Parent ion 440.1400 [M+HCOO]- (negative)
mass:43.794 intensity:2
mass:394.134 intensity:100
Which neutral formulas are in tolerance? C20H21N5O2S (+0.5 ppm), C10H25ClF2N7O3P (+1.2 ppm), C14H24Cl2FN7O (+3.7 ppm), C17H27F2NO3S2 (+4.4 ppm); 63 CHNOPSFCl formulas within 5 ppm. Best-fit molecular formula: C20H21N5O2S. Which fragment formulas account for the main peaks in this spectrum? 394.134 C20H20N5O2S-. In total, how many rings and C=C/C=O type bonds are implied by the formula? 13. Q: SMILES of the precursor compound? CC(Nc1nc(-c2cccnc2)nc2c1CCC2)c1cccc(S(N)(=O)=O)c1. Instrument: Orbitrap ID-X. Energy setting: 20% (normalized).
